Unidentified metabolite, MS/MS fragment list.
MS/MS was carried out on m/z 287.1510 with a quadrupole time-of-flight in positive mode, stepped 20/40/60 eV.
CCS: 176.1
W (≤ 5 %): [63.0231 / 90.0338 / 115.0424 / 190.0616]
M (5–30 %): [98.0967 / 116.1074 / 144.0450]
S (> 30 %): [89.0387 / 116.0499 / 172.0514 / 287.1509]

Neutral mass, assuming [M+H]+: 287.1510 - 1.0073 = 286.1437 Da.
formula_candidates=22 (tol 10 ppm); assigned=C15H18N4O2; error=+2.6 ppm; rdbe=9
Peak-by-peak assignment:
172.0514 C9H6N3O+, loss of C6H13NO
116.1074 C6H14NO+, loss of C9H5N3O
98.0967 C6H12N+, loss of C9H7N3O2
Cleavage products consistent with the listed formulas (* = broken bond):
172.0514 *C(=O)c1cc(-c2ccncc2)[nH]n1
116.1074 *N1CCC(C)(O)CC1
98.0967 *N1CCC(*)(C)CC1
The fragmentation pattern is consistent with CC1(O)CCN(C(=O)c2cc(-c3ccncc3)[nH]n2)CC1, formula C15H18N4O2.
Some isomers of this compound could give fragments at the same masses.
